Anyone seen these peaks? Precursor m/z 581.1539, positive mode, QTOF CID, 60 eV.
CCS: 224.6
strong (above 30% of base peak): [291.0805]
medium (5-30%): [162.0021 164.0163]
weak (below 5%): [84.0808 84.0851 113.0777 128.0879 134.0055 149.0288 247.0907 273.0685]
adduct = [2M+H]+
formula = C14H14N2O3S
rdbe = 9
groups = carboxylic acid; amide; pyridine; piperidine; thiophene
smiles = C1CCN(C(=O)c2cnc3ccsc3c2)CC1C(=O)O
name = (3S)-1-{thieno[3,2-b]pyridine-6-carbonyl}piperidine-3-carboxylic acid
